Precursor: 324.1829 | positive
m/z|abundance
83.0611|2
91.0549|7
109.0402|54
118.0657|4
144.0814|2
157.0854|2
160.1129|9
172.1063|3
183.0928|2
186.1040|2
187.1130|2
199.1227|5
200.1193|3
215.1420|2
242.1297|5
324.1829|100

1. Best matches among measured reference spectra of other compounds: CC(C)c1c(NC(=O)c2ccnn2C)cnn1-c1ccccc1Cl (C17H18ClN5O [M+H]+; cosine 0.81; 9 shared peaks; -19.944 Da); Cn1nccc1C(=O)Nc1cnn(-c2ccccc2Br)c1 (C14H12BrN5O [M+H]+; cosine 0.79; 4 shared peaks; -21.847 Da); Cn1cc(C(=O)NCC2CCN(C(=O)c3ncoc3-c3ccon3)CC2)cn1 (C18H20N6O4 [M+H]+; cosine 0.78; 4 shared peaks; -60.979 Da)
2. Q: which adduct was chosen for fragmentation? [M+H]+
3. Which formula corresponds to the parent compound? C18H21N5O
4. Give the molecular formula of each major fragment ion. 199.1227 C13H15N2+, 109.0402 C5H5N2O+, 91.0549 C7H7+
5. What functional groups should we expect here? amide, benzene ring, pyrazole
6. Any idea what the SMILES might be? c1ccc(C)cc1-n1ncc(NC(=O)c2ccnn2C)c1CCC
7. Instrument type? Bruker timsTOF Pro 2
8. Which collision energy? stepped 20/40/60 eV
9. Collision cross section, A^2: 184.2
